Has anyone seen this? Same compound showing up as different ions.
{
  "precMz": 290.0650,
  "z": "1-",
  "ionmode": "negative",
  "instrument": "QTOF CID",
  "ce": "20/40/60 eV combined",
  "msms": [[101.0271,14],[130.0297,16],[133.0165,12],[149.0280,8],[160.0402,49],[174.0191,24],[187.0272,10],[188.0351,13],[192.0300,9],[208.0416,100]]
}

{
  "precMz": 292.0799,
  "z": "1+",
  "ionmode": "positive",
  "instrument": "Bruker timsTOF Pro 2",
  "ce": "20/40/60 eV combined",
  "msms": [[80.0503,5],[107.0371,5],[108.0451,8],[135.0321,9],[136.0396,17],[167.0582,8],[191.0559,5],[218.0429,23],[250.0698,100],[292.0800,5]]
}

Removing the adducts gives 291.0723 from 290.0650 as [M-H]-; 291.0726 from 292.0799 as [M+H]+.
Neutral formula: C12H12F3NO4. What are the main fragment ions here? from the [M+H]+ precursor, 250.0698 C10H11F3NO3+, 218.0429 C9H7F3NO2+, 191.0559 C8H8F3NO+, 167.0582 C8H9NO3+, 136.0396 C7H6NO2+. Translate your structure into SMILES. COC(=O)c1ccc(NC(C)=O)c(OCC(F)(F)F)c1.
